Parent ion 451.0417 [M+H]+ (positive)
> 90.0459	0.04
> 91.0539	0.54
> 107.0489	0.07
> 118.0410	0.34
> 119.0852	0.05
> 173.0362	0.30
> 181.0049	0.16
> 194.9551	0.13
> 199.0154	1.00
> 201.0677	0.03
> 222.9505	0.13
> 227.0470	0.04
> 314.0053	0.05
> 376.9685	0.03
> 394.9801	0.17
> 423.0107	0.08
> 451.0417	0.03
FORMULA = C19H20BrN2O4P
CLASS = Anilides
NAME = Ibrolipim
SMILES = c1cc(C(=O)Nc2ccc(Br)cc2C#N)ccc1CP(=O)(OCC)OCC
INSTRUMENT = Orbitrap ID-X
COLLISION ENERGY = merged NCE 20/30/60
